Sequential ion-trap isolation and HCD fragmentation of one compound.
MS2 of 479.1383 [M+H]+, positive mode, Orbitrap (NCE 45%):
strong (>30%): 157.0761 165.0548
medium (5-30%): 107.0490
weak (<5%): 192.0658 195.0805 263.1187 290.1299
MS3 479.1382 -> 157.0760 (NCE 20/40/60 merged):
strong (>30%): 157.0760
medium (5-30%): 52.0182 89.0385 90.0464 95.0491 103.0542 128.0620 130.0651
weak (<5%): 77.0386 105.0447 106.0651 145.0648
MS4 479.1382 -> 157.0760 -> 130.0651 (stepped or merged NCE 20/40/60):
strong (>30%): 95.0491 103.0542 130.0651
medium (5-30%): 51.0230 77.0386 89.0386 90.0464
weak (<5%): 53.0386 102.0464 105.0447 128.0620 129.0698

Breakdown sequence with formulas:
C24H23N4O5S+ -(C14H14N2O5S)-> C10H9N2+ -(CHN)-> C9H8N+
Formula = C24H22N4O5S
Smiles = O=C(O)COc1cccc(CN(Cc2ccc(-n3cccn3)cc2)S(=O)(=O)c2cccnc2)c1
Name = Taprenepag
